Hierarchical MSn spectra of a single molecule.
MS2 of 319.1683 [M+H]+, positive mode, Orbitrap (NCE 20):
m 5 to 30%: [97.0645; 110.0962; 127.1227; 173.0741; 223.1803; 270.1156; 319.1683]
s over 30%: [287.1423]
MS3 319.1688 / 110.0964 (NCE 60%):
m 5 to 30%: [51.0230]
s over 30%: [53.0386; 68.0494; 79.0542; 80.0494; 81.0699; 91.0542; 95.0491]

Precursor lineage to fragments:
C14H27N2O4S+, minus C7H15NO4S gives C7H12N+
{"formula": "C14H26N2O4S", "smiles": "COC1(CS(=O)(=O)N2CC3CCCC3(N)C2)CCOCC1"}
